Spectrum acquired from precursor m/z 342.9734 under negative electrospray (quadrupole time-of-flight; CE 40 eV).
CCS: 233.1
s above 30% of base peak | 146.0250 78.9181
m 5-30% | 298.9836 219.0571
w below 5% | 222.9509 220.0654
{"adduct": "[M-H]-", "formula": "C15H9BrN2O3", "precursor_ion": "C15H8BrN2O3-", "name": "2-[5-(4-bromophenyl)-1,3,4-oxadiazol-2-yl]benzoic acid", "smiles": "O=C(O)c1ccccc1-c1nnc(-c2ccc(Br)cc2)o1"}
